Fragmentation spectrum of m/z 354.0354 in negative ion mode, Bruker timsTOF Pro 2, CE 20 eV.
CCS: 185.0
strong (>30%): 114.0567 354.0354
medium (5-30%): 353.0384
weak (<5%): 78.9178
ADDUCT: [M-H]-
FORMULA: C15H18BrNO4
GROUPS: carboxylic acid, amide, methoxy, benzene ring, aryl bromide
SMILES: COc1ccc(CCC(=O)N(CC(=O)O)C2CC2)cc1Br
